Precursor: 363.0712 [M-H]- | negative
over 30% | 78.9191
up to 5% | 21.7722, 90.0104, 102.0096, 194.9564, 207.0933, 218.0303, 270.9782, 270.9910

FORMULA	C17H21BrN2O2
PRECURSOR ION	C17H20BrN2O2-
FRAGMENTS	194.9564 C7H4BrN2-, 78.9191 Br-
DIAGNOSTIC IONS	78.9191 = bromide
GROUPS	aniline nitrogen, nitrile, benzene ring, aryl bromide
SMILES	CCOC1CC(Nc2ccc(Br)cc2C#N)C12CCOCC2
INSTRUMENT	Bruker timsTOF Pro 2
COLLISION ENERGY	60 eV
CCS	180.7
